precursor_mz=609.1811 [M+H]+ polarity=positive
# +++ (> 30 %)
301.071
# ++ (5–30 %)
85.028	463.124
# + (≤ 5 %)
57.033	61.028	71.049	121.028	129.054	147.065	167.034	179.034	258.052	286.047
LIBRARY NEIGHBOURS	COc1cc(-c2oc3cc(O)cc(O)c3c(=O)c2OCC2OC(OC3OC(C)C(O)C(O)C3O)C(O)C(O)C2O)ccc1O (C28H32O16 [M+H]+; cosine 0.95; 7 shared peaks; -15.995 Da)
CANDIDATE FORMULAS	C23H39Cl2FN2O9S (+0.1 ppm), C28H32O15 (-0.5 ppm), C19H38Cl2N8O6S2 (+0.9 ppm), C42H20N6 (-1.8 ppm), C35H26F2N2O6 (-3.4 ppm); 469 CHNOPSFCl formulas within 5 ppm
FORMULA	C28H32O15
CLASS	Flavonoid glycosides
NP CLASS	Shikimates and Phenylpropanoids; Flavonoids
SMILES	COc1ccc(-c2oc3cc(OC4OC(C)C(O)C(O)C4O)cc(O)c3c(=O)c2OC2OC(CO)C(O)C(O)C2O)cc1
REPORTED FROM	Asplenium bulbiferum
INSTRUMENT	Orbitrap ID-X
COLLISION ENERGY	NCE 15/20/60 merged
